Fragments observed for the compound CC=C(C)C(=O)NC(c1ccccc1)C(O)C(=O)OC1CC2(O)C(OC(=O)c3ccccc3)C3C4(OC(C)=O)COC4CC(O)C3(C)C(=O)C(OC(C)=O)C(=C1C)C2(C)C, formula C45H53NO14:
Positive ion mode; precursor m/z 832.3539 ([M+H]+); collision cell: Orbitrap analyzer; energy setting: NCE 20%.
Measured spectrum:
large	83.0487, 105.0330, 218.1177, 264.1234
medium	100.0752, 246.1124, 263.1430, 309.1494
